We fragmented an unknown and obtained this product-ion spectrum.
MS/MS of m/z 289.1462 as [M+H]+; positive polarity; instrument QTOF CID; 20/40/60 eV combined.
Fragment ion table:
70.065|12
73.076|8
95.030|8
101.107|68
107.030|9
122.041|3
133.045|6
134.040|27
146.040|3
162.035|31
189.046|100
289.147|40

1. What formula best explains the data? C15H17FN4O
2. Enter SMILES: CN(C(=O)c1c[nH]nc1-c1ccc(F)cc1)C1CCNC1
